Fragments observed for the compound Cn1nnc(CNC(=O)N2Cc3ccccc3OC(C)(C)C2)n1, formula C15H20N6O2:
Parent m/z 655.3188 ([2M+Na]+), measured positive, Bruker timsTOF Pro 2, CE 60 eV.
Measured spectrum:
(339.155 1.000) "C15H20N6NaO2+"
(311.149 0.587)
(282.122 0.405)
(150.102 0.052)
(167.128 0.040)
(162.039 0.030) "C4H5N5NaO+"
Ion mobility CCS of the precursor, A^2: 250.6
